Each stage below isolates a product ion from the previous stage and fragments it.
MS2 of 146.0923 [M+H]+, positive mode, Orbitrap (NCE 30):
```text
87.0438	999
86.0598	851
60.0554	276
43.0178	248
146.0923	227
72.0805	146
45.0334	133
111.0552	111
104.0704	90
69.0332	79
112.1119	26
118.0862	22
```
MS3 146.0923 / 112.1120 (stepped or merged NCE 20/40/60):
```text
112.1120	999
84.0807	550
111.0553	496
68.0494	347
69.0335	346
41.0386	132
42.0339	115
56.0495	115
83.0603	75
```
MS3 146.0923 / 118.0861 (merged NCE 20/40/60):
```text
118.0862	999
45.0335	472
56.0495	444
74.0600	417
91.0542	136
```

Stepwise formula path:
C5H12N3O2+, minus N2 gives C5H12NO2+
Molecular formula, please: C5H11N3O2. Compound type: Organic acids and derivatives > Carboxylic acids and derivatives > Amino acids, peptides, and analogues. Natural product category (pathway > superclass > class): Amino acids and Peptides > Small peptides. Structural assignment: NC(N)=NCCCC(=O)O. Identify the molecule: 4-Guanidinobutyric acid. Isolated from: Arctium lappa.
